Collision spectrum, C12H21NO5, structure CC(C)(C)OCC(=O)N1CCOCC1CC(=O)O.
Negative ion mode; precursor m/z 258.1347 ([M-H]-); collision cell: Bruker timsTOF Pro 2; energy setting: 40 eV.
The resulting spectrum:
intense [> 30 %]: m/z 144.0671
moderate [5–30 %]: m/z 83.0136; 100.0415
Ion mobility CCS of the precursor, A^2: 163.5
